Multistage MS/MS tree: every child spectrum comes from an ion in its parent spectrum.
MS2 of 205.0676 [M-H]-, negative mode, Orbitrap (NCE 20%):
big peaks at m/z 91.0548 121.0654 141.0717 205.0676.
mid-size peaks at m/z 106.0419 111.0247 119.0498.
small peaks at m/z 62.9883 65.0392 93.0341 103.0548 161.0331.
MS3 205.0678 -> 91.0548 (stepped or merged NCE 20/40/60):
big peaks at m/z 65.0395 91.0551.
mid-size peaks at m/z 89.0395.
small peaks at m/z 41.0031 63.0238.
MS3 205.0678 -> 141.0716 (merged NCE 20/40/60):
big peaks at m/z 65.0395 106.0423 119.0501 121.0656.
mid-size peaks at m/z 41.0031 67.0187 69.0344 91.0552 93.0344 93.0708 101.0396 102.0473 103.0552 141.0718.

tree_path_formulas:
C9H11F2O3- -(C2H4F2O3)-> C7H7-
C9H11F2O3- -(CHFO2)-> C8H10FO-
- What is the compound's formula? C9H12F2O3
- Structure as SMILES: O=C(O)C1(C2CCOCC2)CC1(F)F
